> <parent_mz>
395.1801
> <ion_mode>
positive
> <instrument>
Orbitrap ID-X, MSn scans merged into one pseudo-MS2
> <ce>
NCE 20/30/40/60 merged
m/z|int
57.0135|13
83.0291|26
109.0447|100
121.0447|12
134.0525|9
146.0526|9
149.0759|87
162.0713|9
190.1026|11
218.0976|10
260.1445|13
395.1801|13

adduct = [M+H]+
formula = C20H27FN2O3S
fragments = 260.1445 C16H19FNO+, 190.1026 C12H13FN+, 149.0759 C10H10F+, 121.0447 C8H6F+, 109.0447 C7H6F+
diagnostic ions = 109.0447 = fluorobenzyl
rdbe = 8
groups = amide, sulfone, tertiary amine, benzene ring, piperidine, aryl fluoride
smiles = N1(C2CCN(C(=O)C3(c4cccc(F)c4)CCC3)CC2)CCS(=O)(=O)CC1
